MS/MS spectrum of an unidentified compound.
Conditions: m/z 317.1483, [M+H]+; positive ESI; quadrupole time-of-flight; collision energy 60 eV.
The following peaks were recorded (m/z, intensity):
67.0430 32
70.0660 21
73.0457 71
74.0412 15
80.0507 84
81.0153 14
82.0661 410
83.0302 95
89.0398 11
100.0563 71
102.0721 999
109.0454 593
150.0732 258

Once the [M+H]+ adduct is accounted for, M = 317.1483 - 1.0073 = 316.1410 Da.
Of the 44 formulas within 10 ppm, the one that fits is C15H19F3N2O2 (+3.7 ppm, RDBE 6).
Peak-by-peak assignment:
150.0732 C6H10F2NO+, loss of C9H10FNO
109.0454 C4H7F2O+, loss of C11H13FN2O
102.0721 C5H9FN+, loss of C10H11F2NO2
100.0563 C5H7FN+, loss of C10H13F2NO2
83.0302 C2H5F2O+, loss of C13H15FN2O
82.0661 C5H8N+, loss of C10H12F3NO2
73.0457 C4H6F+, loss of C11H14F2N2O2
Substructures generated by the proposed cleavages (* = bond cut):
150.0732 *CN1CCC(OC(F)F)C1
83.0302 *C(*)OC(F)F
82.0661 *CN1CCC(*)C1
Record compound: 2-[(3S)-3-(difluoromethoxy)pyrrolidin-1-yl]-N-[(4-fluorophenyl)methyl]-N-methylacetamide [C15H19F3N2O2] CN(Cc1ccc(F)cc1)C(=O)CN1CCC(OC(F)F)C1
Stereoisomers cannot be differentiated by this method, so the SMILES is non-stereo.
